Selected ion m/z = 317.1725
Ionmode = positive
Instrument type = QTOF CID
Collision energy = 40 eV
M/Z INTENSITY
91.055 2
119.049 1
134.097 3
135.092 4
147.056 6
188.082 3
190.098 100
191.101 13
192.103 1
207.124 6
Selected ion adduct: [M+H]+
MONOISOTOPIC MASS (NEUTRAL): 316.1648
Precursor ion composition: C15H21N6O2+
Annotate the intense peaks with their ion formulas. 207.124 C10H15N4O+, 190.098 C10H12N3O+, 188.082 C10H10N3O+, 147.056 C8H7N2O+, 135.092 C8H11N2+
What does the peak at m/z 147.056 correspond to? C8H7N2O+
Identify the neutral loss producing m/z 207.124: C5H6N2O
Which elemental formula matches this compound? C15H20N6O2
Hydrogen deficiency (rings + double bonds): 9
Groups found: amide; tertiary amine; piperidine; pyrazole
What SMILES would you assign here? NC(=O)c1cc(C2CCCN(Cc3noc(C4CC4)n3)C2)n[nH]1
Common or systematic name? 3-{1-[(5-cyclopropyl-1,2,4-oxadiazol-3-yl)methyl]piperidin-3-yl}-1H-pyrazole-5-carboxamide
